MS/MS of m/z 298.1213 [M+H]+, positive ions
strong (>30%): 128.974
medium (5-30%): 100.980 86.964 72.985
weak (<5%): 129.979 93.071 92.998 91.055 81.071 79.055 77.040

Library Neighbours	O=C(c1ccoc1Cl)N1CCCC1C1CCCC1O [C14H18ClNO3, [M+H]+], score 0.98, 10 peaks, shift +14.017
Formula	C15H20ClNO3
Fragments	128.974 C5H2ClO2+, 100.980 C4H2ClO+, 91.055 C7H7+, 77.040 C6H5+, 72.985 C3H2Cl+
Groups	amide; alcohol; pyrrolidine; furan; aryl chloride
Smiles	O=C(c1ccoc1Cl)N1CCCC1C1CCCCC1O
Instrument	Bruker timsTOF Pro 2
Collision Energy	60 eV
